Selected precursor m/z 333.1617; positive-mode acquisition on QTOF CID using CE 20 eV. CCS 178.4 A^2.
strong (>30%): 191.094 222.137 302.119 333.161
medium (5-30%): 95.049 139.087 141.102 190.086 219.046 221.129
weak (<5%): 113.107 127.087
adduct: [M+H]+
neutral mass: 332.1536
formula: C18H21FN2O3
precursor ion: C18H22FN2O3+
neutral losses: CH5N (methylamine) to 302.119
groups: amide; secondary amine; benzene ring; piperidine; furan; aryl fluoride
name: 1-{5-[(4-fluorophenoxy)methyl]furan-2-carbonyl}-N-methylpiperidin-3-amine
smiles: CNC1CCCN(C(=O)c2ccc(COc3ccc(F)cc3)o2)C1
